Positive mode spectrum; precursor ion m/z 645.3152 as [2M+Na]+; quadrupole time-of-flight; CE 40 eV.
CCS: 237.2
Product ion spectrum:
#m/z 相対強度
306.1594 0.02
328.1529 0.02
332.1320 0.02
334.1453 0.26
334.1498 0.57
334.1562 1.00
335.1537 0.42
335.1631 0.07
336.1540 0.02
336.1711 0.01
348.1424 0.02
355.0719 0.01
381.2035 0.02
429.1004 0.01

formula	C18H21N3O2
rdbe	10
